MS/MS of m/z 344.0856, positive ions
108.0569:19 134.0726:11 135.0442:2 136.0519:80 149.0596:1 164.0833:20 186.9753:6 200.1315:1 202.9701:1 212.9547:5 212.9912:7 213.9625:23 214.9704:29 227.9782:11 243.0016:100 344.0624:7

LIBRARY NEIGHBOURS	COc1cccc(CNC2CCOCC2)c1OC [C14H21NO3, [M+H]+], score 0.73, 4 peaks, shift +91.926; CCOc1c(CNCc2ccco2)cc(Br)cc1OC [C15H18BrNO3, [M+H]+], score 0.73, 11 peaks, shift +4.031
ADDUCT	[M+H]+
FORMULA	C15H22BrNO3
FRAGMENTS	243.0016 C10H12BrO2+; 227.9782 C9H9BrO2+; 214.9704 C8H8BrO2+; 213.9625 C8H7BrO2+; 164.0833 C10H12O2+
SMILES	O(C)c1cc(Br)cc(CNCC2CCCO2)c1OCC
INSTRUMENT	Orbitrap ID-X
COLLISION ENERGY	30% (normalized)
